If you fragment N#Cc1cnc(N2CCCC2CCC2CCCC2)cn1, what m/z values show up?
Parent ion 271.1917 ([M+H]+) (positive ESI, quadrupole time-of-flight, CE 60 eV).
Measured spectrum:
peaks = {106.0405: (100, "C5H4N3+"), 77.0140: (74, "C4HN2+"), 104.0248: (67, "C5H2N3+"), 133.0513: (67, "C6H5N4+"), 79.0295: (33, "C4H3N2+"), 145.0515: (18, "C7H5N4+"), 81.0706: (11, "C6H9+"), 94.0402: (11, "C4H4N3+"), 79.0549: (10, "C6H7+"), 93.0327: (10, "C4H3N3+"), 121.0513: (8, "C5H5N4+"), 67.0550: (7, "C5H7+")}
Collision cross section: 175.0
